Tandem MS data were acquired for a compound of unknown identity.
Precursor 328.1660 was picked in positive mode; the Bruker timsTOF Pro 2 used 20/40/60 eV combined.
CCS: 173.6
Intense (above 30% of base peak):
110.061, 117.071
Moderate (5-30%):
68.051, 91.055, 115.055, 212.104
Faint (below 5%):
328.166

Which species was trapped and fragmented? [M+H]+. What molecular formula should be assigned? C18H21N3O3. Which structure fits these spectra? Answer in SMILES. Cc1noc(C)c1CN(C)C(=O)C(=O)NC1CCc2ccccc21. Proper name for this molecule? N'-(2,3-dihydro-1H-inden-1-yl)-N-[(3,5-dimethyl-1,2-oxazol-4-yl)methyl]-N-methylethanediamide.
